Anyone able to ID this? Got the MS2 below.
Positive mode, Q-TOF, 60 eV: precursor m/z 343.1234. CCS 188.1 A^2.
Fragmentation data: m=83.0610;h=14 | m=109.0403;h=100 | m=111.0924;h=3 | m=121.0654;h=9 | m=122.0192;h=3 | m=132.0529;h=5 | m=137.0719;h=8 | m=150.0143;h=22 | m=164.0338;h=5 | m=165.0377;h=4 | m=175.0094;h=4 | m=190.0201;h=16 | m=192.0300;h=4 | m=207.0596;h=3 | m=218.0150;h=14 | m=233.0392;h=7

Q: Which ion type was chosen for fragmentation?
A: [M+H]+
Q: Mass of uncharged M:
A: 342.1150
Q: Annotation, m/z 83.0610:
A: C4H7N2+
Q: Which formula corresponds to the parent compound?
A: C17H18N4O2S
Q: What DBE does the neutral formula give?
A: 11
Q: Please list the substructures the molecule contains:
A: amide, methoxy, benzene ring, pyrazole, thiazole
Q: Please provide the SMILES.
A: O=C(Nc1nc(-c2ccc(OC)cc2)cs1)c1cc(C)nn1CC
Q: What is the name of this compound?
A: 1-ethyl-N-[4-(4-methoxyphenyl)-1,3-thiazol-2-yl]-3-methyl-1H-pyrazole-5-carboxamide
